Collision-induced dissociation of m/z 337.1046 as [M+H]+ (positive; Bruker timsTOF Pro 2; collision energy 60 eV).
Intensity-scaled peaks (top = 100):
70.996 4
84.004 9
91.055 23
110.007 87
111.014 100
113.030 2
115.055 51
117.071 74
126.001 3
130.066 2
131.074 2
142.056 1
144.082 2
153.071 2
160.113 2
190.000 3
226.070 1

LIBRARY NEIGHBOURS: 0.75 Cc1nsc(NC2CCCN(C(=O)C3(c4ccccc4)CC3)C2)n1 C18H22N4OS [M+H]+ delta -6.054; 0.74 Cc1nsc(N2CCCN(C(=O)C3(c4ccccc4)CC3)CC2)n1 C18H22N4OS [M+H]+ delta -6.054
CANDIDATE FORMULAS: C12H17FN2O8 (+1.3 ppm), C16H20N2O2S2 (+2.1 ppm), C18H18F2O2S (-6.6 ppm), C21H20S2 (-9.9 ppm); 90 CHNOPSFCl formulas within 10 ppm
FORMULA: C16H20N2O2S2
FRAGMENTS: 117.071 C9H9+, 115.055 C9H7+, 111.014 C5H5NS+, 110.007 C5H4NS+, 91.055 C7H7+
DIAGNOSTIC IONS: 91.055 = benzyl/tropylium
SMILES: CN(Cc1csc(CS(C)(=O)=O)n1)C1Cc2ccccc2C1
